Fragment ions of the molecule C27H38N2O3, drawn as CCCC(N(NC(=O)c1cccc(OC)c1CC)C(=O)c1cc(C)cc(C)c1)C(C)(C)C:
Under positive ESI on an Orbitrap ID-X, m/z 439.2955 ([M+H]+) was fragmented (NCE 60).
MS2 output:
**HIGH (above 30% of base peak)** 133.0648 [C9H9O+],163.0755 [C10H11O2+],121.0647 [C8H9O+],105.0697 [C8H9+],123.0803 [C8H11O+]
**MID (5-30%)** 135.0804 [C9H11O+],145.0649 [C10H9O+],79.0540 [C6H7+],91.0541 [C7H7+],103.0541 [C8H7+],93.0697 [C7H9+],109.0647 [C7H9O+]
**LOW (below 5%)** 148.0520 [C9H8O2+],120.0569 [C8H8O+],95.0490,55.0177,107.0490 [C7H7O+]
